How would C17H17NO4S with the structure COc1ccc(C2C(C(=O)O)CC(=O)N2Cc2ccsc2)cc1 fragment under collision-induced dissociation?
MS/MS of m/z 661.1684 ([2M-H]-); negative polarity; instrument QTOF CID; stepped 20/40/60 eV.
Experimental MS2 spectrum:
large (above 30% of base peak): [132.058; 330.081]
medium (5-30%): [147.082]
Ion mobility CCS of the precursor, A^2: 251.4
